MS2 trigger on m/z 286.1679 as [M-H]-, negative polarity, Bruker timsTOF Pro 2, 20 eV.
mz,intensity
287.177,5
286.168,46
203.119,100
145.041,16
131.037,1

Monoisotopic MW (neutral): 287.1746. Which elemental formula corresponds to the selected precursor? C15H20N5O-. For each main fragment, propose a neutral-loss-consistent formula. 203.119 C12H15N2O-, 145.041 C8H5N2O-. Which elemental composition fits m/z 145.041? C8H5N2O-. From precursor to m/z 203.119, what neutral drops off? C3H5N3. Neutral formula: C15H21N5O. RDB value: 8. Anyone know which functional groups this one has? amide; aniline nitrogen; benzene ring. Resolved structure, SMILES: CCC(C)NC(=O)c1ccccc1NCc1nncn1C.
